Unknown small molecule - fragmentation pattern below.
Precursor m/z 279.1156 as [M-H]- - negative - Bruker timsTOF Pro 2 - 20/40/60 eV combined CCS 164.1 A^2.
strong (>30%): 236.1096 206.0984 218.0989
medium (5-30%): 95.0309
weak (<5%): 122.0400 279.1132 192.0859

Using [M-H]-, the arithmetic 279.1156 + 1.0073 gives 280.1229 Da for M.
Accurate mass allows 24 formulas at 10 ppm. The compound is C14H17FN2O3 (+2.0 ppm, 7 rings plus double bonds).
Fragment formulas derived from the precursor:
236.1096 C13H15FNO2-, loss of isocyanic acid (CHNO)
218.0989 C13H13FNO-, loss of CH3NO2
206.0984 C12H13FNO-, loss of C2H3NO2
122.0400 C7H5FN-, loss of C7H11NO3
95.0309 C6H4F-, loss of C8H12N2O3
Substructure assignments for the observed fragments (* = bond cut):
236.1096 *C(NC(=O)C1CCOC1C)c1ccc(F)cc1
122.0400 *NC(*)c1ccc(F)cc1
95.0309 *c1ccc(F)cc1
The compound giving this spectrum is 2-(4-fluorophenyl)-2-[(2-methyloxolan-3-yl)formamido]acetamide, C14H17FN2O3, SMILES C1(C)OCCC1C(=O)NC(C(N)=O)c1ccc(F)cc1.
